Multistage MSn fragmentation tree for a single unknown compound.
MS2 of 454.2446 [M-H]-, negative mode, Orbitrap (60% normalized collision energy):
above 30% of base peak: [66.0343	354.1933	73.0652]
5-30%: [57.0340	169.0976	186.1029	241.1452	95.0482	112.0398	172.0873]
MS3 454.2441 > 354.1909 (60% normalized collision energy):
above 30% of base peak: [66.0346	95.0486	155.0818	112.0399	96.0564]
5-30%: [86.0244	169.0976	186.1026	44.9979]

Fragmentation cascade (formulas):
C24H32N5O4- -(C5H8O2)-> C19H24N5O2-
formula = C24H33N5O4
smiles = O=C(OC(C)(C)C)N1CC(N2CCN(c3cc(C)nn3-c3ccccc3)CC2)CC1C(=O)O
